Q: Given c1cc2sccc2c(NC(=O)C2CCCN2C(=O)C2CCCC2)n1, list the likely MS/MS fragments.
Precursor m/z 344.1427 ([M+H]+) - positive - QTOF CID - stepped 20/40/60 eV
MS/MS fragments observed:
70.066 0.21
97.065 0.03
134.007 0.03
151.034 0.16
166.123 0.35
194.118 0.51
248.086 0.04
326.133 0.03
344.143 1.00
